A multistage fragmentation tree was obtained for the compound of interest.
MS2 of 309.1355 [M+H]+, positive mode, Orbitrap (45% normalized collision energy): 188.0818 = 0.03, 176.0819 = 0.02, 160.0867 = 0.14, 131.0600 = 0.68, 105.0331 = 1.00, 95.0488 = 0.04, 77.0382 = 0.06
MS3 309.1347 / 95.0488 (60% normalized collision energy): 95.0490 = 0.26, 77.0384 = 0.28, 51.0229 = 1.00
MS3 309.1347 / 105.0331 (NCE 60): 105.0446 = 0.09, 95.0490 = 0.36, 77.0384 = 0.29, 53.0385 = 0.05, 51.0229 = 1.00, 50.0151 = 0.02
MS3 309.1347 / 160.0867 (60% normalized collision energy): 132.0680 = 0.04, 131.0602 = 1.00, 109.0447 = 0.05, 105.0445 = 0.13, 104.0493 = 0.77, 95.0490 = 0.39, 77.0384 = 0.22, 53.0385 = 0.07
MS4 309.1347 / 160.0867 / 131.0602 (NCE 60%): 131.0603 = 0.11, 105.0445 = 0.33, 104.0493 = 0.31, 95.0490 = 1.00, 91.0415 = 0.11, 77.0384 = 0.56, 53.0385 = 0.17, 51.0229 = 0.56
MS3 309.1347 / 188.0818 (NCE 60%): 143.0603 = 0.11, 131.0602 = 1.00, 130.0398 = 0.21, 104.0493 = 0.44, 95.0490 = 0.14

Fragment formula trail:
C17H17N4O2+, minus C10H12N4O gives C7H5O+
C17H17N4O2+, minus C8H7NO2 gives C9H10N3+, minus CH3N gives C8H7N2+
C17H17N4O2+, minus C7H7NO gives C10H10N3O+
Question: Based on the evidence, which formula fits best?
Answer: C17H16N4O2
Question: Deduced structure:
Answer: NC(=O)Cn1c(CNC(=O)c2ccccc2)nc2ccccc21
